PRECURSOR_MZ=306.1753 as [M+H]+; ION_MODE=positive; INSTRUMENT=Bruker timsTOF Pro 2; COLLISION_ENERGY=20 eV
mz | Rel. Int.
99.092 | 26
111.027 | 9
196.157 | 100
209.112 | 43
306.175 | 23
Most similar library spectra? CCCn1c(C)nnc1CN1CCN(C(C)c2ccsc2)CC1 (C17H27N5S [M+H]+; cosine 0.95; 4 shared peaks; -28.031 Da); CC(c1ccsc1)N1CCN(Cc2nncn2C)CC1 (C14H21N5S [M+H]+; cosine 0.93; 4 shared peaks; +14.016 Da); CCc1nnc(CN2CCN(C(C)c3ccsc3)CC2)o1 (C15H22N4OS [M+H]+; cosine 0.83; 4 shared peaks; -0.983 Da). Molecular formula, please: C15H23N5S. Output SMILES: Cc1nnc(CN2CCN(C(C)c3ccsc3)CC2)n1C.
